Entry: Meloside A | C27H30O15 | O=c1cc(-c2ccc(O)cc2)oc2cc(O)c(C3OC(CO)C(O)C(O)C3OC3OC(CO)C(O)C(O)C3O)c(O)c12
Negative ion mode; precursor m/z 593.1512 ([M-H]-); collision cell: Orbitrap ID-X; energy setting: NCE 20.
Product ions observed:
59.0132  71 [C2H3O2-]; 71.0132  53 [C3H3O2-]; 89.0238  97 [C3H5O3-]; 101.0238  84 [C4H5O3-]; 119.0343  71 [C4H7O4-]; 293.0446  216 [C17H9O5-]; 413.0868  593 [C21H17O9-]; 593.1512  1000
